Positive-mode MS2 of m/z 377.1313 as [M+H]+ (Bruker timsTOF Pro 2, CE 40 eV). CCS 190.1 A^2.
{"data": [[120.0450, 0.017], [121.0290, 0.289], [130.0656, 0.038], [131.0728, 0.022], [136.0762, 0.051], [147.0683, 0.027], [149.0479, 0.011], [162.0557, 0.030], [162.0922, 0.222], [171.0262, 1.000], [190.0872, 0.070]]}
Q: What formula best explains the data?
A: C19H18F2N2O4
Q: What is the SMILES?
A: COc1ccccc1N1CCC(NC(=O)c2ccc(OC(F)F)cc2)C1=O
Q: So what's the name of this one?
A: 4-(difluoromethoxy)-N-[1-(2-methoxyphenyl)-2-oxopyrrolidin-3-yl]benzamide
